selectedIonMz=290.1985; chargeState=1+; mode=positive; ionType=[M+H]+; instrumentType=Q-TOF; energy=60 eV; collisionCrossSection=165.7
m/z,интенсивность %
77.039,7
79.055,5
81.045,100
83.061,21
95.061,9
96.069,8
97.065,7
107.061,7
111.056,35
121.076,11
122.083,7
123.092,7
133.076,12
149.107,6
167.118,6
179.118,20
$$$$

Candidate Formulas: C12H24FN5O2 (-0.6 ppm), C15H23N5O (+3.3 ppm), C10H23F4N5 (+7.8 ppm); 8 CHNOPSFCl formulas within 10 ppm
Formula: C15H23N5O
Fragments: 179.118 C10H15N2O+, 133.076 C8H9N2+, 121.076 C7H9N2+, 111.056 C5H7N2O+, 96.069 C5H8N2+, 95.061 C5H7N2+, 83.061 C4H7N2+, 81.045 C4H5N2+
Rdbe: 7
Groups: tertiary amine; imidazole; pyrazole
Smiles: CN(Cc1cc[nH]n1)CC1CCCOC1c1nccn1C
Name: methyl({[(2R,3S)-2-(1-methyl-1H-imidazol-2-yl)oxan-3-yl]methyl})[(1H-pyrazol-3-yl)methyl]amine
